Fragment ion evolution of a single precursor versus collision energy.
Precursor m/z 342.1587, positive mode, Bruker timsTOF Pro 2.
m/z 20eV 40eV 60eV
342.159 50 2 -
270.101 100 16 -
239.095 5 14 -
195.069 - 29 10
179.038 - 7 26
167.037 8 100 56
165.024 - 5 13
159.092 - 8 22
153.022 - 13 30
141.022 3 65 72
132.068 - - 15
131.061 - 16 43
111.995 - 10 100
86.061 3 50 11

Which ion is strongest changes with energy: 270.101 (C12H17ClN3O2+) at the low end, 111.995 (C5H3ClN+) at the high end.
1. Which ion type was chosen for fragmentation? [M+H]+
2. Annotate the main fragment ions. 270.101 C12H17ClN3O2+; 239.095 C12H16ClN2O+; 195.069 C10H12ClN2+; 179.038 C9H8ClN2+; 167.037 C8H8ClN2+; 159.092 C10H11N2+; 153.022 C7H6ClN2+; 141.022 C6H6ClN2+
3. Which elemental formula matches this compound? C16H24ClN3O3
4. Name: 2-{[4-(3-chloropyridin-2-yl)-6,6-dimethylmorpholin-2-yl]methoxy}-N,N-dimethylacetamide
5. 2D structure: CN(C)C(=O)COCC1CN(c2ncccc2Cl)CC(C)(C)O1
